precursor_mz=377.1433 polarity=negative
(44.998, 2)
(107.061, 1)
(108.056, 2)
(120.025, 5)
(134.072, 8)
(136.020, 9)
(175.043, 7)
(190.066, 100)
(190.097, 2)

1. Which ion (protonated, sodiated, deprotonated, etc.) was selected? [M+HCOO]-
2. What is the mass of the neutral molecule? 332.1449
3. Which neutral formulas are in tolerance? C17H18F2N4O (+0.7 ppm), C16H25FO4S (-2.0 ppm), C14H19F3N4O2 (-2.7 ppm), C9H25N4O7P (-3.0 ppm); 25 CHNOPSFCl formulas within 5 ppm
4. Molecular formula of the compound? C17H18F2N4O
5. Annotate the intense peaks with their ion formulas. 120.025 C7H3FN-
6. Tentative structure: Cc1ccc(N2CCCC(C(=O)Nc3ccc(F)cc3F)C2)nn1
7. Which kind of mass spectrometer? Orbitrap ID-X
8. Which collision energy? NCE 60
